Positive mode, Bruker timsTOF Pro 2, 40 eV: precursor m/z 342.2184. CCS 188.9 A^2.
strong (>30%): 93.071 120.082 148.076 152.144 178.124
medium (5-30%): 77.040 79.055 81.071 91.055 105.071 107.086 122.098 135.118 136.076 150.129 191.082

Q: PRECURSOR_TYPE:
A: [M+H]+
Q: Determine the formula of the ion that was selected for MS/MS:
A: C20H28N3O2+
Q: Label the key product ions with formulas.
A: 152.144 C10H18N+; 148.076 C9H10NO+; 120.082 C8H10N+
Q: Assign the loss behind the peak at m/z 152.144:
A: C10H10N2O2
Q: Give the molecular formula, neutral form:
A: C20H27N3O2
Q: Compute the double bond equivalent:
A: 9
Q: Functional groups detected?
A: amide, urea, benzene ring, piperidine
Q: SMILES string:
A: c1cc(CNC(=O)N2CCCC3(CC=CCC3)C2)ccc1C(=O)NC
